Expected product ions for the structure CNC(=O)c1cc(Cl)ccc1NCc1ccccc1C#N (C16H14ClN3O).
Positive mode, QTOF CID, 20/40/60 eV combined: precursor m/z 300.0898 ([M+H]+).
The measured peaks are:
strong (>30%): 269.0482 [C15H10ClN2O+]
medium (5-30%): 300.0906 [C16H15ClN3O+] 268.0401 [C15H9ClN2O+] 234.0790 233.0714 [C15H9N2O+] 206.0831 [C14H10N2+] 205.0765 [C14H9N2+] 116.0499 [C8H6N+]
weak (<5%): 241.0487 240.0438 [C14H9ClN2+] 239.0382 [C14H8ClN2+] 227.0505 [C14H10ClN+] 179.0726 [C13H9N+] 111.0000 [C6H4Cl+] 89.0389 [C7H5+]
CCS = 166.9
